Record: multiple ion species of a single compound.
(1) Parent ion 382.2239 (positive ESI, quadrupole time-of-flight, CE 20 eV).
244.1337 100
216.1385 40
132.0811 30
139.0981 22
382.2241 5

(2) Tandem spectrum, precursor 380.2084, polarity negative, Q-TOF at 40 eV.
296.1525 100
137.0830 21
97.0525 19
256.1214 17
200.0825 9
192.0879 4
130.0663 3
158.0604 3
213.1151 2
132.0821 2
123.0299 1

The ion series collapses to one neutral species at 381.2166 from 382.2239 as [M+H]+; 381.2157 from 380.2084 as [M-H]-.
FORMULA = C21H27N5O2
FRAGMENTS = from the [M-H]- precursor, 296.1525 C16H18N5O-; 256.1214 C13H14N5O-; 192.0879 C8H10N5O-; 137.0830 C6H9N4-; 97.0525 C3H5N4-
SMILES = c1ccc2c(c1)CC(C(=O)Nc1nnc(C)n1C1CC1)N(C(=O)CC(C)C)C2
